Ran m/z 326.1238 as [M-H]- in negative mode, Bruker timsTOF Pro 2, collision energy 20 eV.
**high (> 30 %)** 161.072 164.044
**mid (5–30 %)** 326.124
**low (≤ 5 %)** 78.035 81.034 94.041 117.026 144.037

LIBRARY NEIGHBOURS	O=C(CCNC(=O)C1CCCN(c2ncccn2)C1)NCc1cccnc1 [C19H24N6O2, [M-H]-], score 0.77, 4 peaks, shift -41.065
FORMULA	C14H16F3N5O
SMILES	CCC(NC(=O)Nc1cnn(CC(F)(F)F)c1)c1ccncc1
